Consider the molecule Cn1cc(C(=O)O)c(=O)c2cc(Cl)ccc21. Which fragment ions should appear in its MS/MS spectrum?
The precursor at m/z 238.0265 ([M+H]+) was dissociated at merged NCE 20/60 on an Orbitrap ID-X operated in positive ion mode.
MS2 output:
mz = [102.046, 119.049, 128.049, 129.057, 137.015, 146.060, 164.026, 176.026, 192.021, 238.026]
int = [4, 2, 20, 13, 4, 6, 27, 6, 12, 100]
ann = ["", "", "C9H6N+", "C9H7N+", "", "C9H8NO+", "C9H7ClN+", "C10H7ClN+", "C10H7ClNO+", "C11H9ClNO3+"]
